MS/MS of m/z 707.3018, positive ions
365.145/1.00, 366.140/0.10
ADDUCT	[2M+Na]+
FORMULA	C17H21F3N2O2
INSTRUMENT	Bruker timsTOF Pro 2
COLLISION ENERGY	60 eV
CCS	252.6
